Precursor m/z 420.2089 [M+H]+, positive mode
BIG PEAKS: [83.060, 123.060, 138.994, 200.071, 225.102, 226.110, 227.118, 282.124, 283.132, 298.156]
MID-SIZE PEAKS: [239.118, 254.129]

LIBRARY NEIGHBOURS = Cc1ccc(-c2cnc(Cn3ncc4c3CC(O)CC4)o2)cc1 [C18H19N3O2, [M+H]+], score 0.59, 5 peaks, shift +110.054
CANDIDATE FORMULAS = C15H35FN3O5PS (-0.7 ppm), C25H26FN3O2 (+1.7 ppm), C17H25N9O4 (-3.2 ppm), C15H33NO12 (+3.2 ppm); 56 CHNOPSFCl formulas within 5 ppm
FORMULA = C25H26FN3O2
RDBE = 14
CLASS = Azoles / Imidazoles
SMILES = CC(c1ccc(F)cc1)N1CCCC(=Cc2ccc(-n3cnc(C)c3)c(OC)c2)C1=O
INSTRUMENT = Orbitrap ID-X
COLLISION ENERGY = NCE 60%
